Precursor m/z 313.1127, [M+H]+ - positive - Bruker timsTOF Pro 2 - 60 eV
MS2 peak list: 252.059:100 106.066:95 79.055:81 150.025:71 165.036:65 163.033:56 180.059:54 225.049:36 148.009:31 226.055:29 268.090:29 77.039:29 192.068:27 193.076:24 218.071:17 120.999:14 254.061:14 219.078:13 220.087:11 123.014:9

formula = C16H16N4OS
smiles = CCc1cc2c(NC(C(N)=O)c3ccccc3)ncnc2s1
